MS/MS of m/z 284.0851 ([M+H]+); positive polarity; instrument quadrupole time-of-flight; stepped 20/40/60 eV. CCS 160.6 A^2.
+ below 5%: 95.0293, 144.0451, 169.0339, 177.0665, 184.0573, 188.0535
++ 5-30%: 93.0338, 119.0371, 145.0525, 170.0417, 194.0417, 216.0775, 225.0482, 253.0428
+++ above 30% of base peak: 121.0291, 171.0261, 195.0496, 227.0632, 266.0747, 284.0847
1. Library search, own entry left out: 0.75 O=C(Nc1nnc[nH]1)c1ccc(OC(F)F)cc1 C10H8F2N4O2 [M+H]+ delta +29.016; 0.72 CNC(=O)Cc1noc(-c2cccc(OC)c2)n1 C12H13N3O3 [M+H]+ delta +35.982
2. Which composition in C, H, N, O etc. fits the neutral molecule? C12H11F2N3O3
3. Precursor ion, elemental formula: C12H12F2N3O3+
4. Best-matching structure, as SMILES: CNC(=O)Cc1noc(-c2ccc(OC(F)F)cc2)n1
